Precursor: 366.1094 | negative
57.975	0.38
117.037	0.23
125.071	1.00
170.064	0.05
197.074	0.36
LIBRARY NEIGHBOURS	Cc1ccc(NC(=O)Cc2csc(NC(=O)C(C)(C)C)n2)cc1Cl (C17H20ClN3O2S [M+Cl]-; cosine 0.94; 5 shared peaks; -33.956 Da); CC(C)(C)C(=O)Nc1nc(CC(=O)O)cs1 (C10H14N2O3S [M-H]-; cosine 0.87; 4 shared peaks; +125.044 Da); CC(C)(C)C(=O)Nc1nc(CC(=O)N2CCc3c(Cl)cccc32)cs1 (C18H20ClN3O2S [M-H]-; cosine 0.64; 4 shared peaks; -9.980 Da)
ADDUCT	[M-H]-
CANDIDATE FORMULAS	C17H19F2N3O2S (+0.2 ppm), C12H23ClN5O4P (-2.6 ppm), C14H20F3N3O3S (-2.9 ppm), C18H20F2NO3P (+4.9 ppm), C17H22NO6P (-4.9 ppm); 49 CHNOPSFCl formulas within 5 ppm
FORMULA	C17H19F2N3O2S
SMILES	CC(C)(C)C(=O)Nc1nc(CC(=O)NCc2c(F)cccc2F)cs1
INSTRUMENT	Orbitrap ID-X
COLLISION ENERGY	60% (normalized)
